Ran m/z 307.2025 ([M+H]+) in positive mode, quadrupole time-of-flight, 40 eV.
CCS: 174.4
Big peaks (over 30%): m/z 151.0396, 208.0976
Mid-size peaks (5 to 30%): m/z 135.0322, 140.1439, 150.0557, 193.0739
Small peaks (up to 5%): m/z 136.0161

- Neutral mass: 306.1943
- Formula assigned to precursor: C17H27N2O3+
- Key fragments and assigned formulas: 208.0976 C11H14NO3+, 151.0396 C8H7O3+, 150.0557 C8H8NO2+, 140.1439 C9H18N+, 135.0322 C7H5NO2+
- How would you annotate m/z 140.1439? C9H18N+
- Loss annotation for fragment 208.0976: C6H13N
- Which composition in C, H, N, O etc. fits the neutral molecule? C17H26N2O3
- What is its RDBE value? 6
- Does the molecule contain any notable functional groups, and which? amide, phenol, methoxy, tertiary amine, benzene ring, piperidine
- Assigned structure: COc1cccc(C(=O)NC(C)CN2CCCC(C)C2)c1O
